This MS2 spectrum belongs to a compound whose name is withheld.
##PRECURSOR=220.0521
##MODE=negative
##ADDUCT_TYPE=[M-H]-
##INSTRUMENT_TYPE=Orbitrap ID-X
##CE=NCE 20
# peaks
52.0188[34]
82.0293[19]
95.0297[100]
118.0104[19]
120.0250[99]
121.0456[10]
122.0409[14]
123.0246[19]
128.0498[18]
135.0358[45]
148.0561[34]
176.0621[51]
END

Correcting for [M-H]-, the parent compound comes out at 220.0521 + 1.0073 = 221.0594 Da.
5 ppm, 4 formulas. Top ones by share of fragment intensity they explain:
C7H12ClF4N -0.3 ppm, 4%
C5H9ClFN7 +0.8 ppm, 16%
C13H7N3O +2.1 ppm, 15%
C10H8FN3O2 -3.1 ppm, 96%
Note: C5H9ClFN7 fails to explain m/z 95.0297, but C10H8FN3O2 accounts for it as C6H4F-.
Fragment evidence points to C10H8FN3O2; deviation -3.1 ppm, 8 rings plus double bonds.
Annotated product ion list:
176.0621 C9H7FN3-, loss of carbon dioxide (CO2)
95.0297 C6H4F-, loss of C4H3N3O2
Matched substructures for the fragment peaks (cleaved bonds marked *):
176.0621 *c1cn(Cc2cccc(F)c2)nn1
95.0297 *c1cccc(F)c1
Taken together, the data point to O=C(O)c1cn(Cc2cccc(F)c2)nn1 (C10H8FN3O2).
